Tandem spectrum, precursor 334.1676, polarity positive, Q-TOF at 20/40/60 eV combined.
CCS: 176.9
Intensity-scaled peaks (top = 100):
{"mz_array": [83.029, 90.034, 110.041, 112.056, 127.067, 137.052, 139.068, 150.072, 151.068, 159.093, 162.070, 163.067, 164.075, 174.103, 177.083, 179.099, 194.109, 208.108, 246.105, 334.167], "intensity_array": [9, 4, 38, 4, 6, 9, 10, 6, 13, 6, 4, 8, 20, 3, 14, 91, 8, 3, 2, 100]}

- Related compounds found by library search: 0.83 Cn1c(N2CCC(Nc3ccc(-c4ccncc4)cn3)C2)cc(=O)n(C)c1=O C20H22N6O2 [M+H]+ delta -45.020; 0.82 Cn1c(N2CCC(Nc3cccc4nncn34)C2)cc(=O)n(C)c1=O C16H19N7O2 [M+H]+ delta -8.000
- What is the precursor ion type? [M+H]+
- Neutral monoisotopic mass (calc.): 333.1601
- Which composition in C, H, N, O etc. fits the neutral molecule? C16H20FN5O2
- Exercise: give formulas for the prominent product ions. 179.099 C10H12FN2+, 177.083 C10H10FN2+, 164.075 C9H9FN2+, 151.068 C8H8FN2+, 110.041 C6H5FN+
- Write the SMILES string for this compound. Cc1cnc(NC2CCN(c3cc(=O)n(C)c(=O)n3C)C2)c(F)c1
